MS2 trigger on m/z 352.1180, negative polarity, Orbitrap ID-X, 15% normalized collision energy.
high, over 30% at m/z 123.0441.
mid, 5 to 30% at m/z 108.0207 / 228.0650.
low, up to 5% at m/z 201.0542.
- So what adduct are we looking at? [M-H]-
- Monoisotopic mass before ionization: 353.1263
- Molecular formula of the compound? C20H19NO5
- If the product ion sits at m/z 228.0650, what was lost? C7H8O2
- How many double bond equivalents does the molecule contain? 12
- What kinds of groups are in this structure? ester; amide; methoxy; benzene ring; alkyne
- Write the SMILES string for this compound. COC(=O)c1ccc(C(=O)NCC#CCOc2ccccc2OC)cc1
